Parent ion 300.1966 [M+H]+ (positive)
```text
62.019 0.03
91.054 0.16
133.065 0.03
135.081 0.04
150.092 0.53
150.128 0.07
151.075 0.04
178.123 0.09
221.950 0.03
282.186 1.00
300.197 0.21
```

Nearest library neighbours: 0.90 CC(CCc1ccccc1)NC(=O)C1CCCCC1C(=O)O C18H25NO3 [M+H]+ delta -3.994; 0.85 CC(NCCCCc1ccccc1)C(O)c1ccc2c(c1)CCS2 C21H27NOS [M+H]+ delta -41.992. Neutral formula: C19H25NO2. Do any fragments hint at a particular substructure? 91.054 = benzyl/tropylium. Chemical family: Benzene and substituted derivatives / Phenylpropanes. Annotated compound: Lopac-N-153. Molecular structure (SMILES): c1ccccc1CCC(C)NC(C)C(O)c1ccc(O)cc1. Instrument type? Orbitrap ID-X. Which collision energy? 20% (normalized).
